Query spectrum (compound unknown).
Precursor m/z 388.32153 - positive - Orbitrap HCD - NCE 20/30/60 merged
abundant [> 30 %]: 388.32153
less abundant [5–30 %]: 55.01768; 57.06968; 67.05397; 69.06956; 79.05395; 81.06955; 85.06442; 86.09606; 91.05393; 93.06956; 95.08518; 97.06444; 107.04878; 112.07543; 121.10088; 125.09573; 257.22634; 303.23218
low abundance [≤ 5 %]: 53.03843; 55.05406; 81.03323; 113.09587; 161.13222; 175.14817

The [M+H-H2O]+ assignment implies a neutral mass of 388.32153 + 17.0033 = 405.3248 Da.
At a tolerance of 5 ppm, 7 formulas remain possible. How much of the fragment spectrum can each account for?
C18H43N7OS -0.4 ppm, 60%
C25H43NO3 +1.3 ppm, 100%
C22H44FNO4 -1.5 ppm, 72%
C20H44ClN5O +3.4 ppm, 44%
C19H44N5O2P +3.8 ppm, 80%
Best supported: C25H43NO3, mass error +1.3 ppm, RDBE 5.
Taking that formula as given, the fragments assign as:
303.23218 C20H31O2+, loss of piperidine (C5H11N)
95.08518 C7H11+, loss of C18H31NO2
86.09606 C5H12N+, loss of C20H30O2
85.06442 C5H9O+, loss of C20H33NO
81.06955 C6H9+, loss of C19H33NO2
69.06956 C5H9+, loss of C20H33NO2
67.05397 C5H7+, loss of C20H35NO2
Observed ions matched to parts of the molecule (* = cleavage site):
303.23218 *OC(C=CCCCCC)CCCCCCCC=CC=CC(*)=O
95.08518 *C=CCCCCC
86.09606 *N1CCCCC1
69.06956 *CCCCC
With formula C25H43NO3, the structure that explains the spectrum is CCCCCC=CC(CCCCCCCC=CC=CC(=O)N1CCCCC1)OO.
